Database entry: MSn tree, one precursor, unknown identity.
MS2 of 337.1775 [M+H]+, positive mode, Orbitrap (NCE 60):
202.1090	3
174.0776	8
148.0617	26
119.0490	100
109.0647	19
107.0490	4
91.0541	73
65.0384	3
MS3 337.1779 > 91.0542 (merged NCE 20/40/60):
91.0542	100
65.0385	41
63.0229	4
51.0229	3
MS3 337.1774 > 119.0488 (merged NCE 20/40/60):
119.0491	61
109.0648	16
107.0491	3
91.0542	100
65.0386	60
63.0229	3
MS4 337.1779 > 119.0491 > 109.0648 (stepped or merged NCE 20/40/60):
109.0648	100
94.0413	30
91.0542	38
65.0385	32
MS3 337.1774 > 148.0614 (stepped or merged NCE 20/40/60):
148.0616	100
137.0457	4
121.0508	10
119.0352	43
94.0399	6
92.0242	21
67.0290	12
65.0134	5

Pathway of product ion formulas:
C18H21N6O+ -(C11H14N6O)-> C7H7+
C18H21N6O+ -(C10H14N6)-> C8H7O+
C18H21N6O+ -(C12H15NO)-> C6H6N5+
{"formula": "C18H20N6O", "smiles": "Cc1ccccc1C(=O)NC1CCN(c2ncnc3nc[nH]c23)CC1"}
